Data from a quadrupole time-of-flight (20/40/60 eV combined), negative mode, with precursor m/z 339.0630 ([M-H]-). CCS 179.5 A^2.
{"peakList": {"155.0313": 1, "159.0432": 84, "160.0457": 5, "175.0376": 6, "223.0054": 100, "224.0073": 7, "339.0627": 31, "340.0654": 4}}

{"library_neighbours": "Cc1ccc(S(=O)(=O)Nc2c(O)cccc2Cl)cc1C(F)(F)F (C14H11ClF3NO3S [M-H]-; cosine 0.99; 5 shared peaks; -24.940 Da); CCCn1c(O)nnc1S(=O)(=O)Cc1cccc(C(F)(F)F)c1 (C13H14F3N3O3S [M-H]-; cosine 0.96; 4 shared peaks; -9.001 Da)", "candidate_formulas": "C12H15F3N2O4S (-0.5 ppm), C8H17ClF3N4O3P (+7.0 ppm), C11H17ClN2O8 (+8.6 ppm); 117 CHNOPSFCl formulas within 10 ppm", "formula": "C12H15F3N2O4S", "groups": "amide; alcohol; sulfonamide; benzene ring; trifluoromethyl", "smiles": "CNC(=O)C(CO)NS(=O)(=O)c1ccc(C(F)(F)F)cc1C"}
